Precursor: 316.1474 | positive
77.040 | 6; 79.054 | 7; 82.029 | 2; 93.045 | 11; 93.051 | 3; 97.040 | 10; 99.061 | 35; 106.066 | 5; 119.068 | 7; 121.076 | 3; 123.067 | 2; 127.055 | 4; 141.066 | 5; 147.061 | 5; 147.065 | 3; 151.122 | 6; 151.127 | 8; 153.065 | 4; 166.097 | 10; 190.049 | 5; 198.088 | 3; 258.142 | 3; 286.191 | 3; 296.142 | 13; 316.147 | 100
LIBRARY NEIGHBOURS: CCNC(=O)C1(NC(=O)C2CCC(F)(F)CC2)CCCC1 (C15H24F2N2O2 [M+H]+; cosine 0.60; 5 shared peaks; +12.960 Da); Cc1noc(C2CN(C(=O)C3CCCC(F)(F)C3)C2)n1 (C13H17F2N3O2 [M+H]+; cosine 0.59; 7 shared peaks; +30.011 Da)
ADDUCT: [M+H]+
CANDIDATE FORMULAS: C16H23ClFNO2 (0.0 ppm), C14H19F2N3O3 (+2.1 ppm), C9H20ClF2N7O (+4.9 ppm), C15H26NO2PS (-6.5 ppm), C20H17N3O (+9.4 ppm); 34 CHNOPSFCl formulas within 10 ppm
FORMULA: C14H19F2N3O3
FRAGMENTS: 296.142 C14H19FN3O3+, 166.097 C8H12N3O+, 147.061 C7H9F2O+, 141.066 C6H9N2O2+, 119.068 C6H9F2+, 99.061 C6H8F+, 97.040 C4H5N2O+, 79.054 C6H7+
NEUTRAL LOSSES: FH (hydrogen fluoride) to 296.142
SMILES: FC1(F)CCCC(C(=O)N2CC(OCc3nc(C)no3)C2)C1
INSTRUMENT: Bruker timsTOF Pro 2
COLLISION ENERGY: stepped 20/40/60 eV
CCS: 166.3
